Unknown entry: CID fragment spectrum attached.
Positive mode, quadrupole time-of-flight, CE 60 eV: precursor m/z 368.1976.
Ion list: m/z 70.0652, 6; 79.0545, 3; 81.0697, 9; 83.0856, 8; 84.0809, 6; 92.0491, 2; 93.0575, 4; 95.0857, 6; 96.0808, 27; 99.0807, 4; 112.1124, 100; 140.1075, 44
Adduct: [M+H]+
Formula: C21H25N3O3
Smiles: O=C(CN1CCCCCCC1=O)Nc1cccc(OCc2ccccn2)c1
